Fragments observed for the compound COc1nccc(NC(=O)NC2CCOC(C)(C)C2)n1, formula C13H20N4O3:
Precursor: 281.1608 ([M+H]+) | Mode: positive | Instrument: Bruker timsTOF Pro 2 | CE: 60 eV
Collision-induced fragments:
mid-size peaks [5–30 %]: 67.0297 [C3H3N2+] / 81.0452 [C4H5N2+] / 82.0295 [C4H4NO+] / 83.0610 [C4H7N2+] / 94.0403 [C4H4N3+] / 95.0246 [C4H3N2O+] | big peaks [> 30 %]: 109.0402 [C5H5N2O+] / 126.0669 [C5H8N3O+]
